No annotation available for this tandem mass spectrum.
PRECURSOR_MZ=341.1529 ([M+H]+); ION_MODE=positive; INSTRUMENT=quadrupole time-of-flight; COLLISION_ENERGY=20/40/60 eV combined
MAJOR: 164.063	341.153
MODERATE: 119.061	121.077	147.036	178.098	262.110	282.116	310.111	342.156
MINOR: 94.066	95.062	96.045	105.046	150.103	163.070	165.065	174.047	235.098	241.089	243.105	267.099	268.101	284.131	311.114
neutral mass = 340.1448
precursor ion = C17H18FN6O+
fragments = 310.111 C16H13FN5O+; 282.116 C15H13FN5+; 178.098 C9H12N3O+; 164.063 C8H7FN3+; 147.036 C8H4FN2+
neutral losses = CH5N (methylamine) to 310.111
formula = C17H17FN6O
rdbe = 12
groups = lactam, benzene ring, pyrazole, pyrimidine, aryl fluoride
smiles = CN1C(=O)CC(Nc2ncnc3cccc(F)c23)C1c1ccnn1C
